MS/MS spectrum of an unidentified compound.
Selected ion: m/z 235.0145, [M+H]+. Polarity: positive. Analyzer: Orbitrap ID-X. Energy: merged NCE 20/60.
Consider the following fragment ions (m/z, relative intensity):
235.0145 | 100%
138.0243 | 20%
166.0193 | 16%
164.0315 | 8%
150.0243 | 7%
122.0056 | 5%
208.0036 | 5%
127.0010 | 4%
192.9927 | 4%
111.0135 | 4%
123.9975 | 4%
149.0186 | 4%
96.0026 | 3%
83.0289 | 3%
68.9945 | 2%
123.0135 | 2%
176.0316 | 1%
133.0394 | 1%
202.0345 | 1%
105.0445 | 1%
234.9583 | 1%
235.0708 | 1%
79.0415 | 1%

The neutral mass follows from [M+H]+ as 235.0145 - 1.0073 = 234.0072 Da.
Mass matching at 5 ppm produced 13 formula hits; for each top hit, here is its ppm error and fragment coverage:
C7H7ClF4O2 +0.7 ppm, 48%
C8H5F3N2OS -1.0 ppm, 96%
C5H12ClFN2OS2 +3.7 ppm, 21%
C11H4F2N2S +3.8 ppm, 24%
C10H9ClF2S -4.0 ppm, 15%
C7H7ClF4O2 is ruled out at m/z 122.0056, a fragment that C8H5F3N2OS explains as C6H4NS+.
C8H5F3N2OS explains the most fragment signal, so it is taken as the formula (-1.0 ppm, 6 rings plus double bonds).
Breaking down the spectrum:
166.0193 C7H6N2OS+, loss of CF3
150.0243 C7H6N2S+, loss of CF3O
138.0243 C6H6N2S+, loss of C2F3O
122.0056 C6H4NS+, loss of C2H2F3NO
Fragment-to-structure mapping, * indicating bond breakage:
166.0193 *Oc1ccc2nc(N)sc2c1
150.0243 *c1ccc2nc(N)sc2c1
Identified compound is riluzole; C8H5F3N2OS; Nc1nc2ccc(OC(F)(F)F)cc2s1
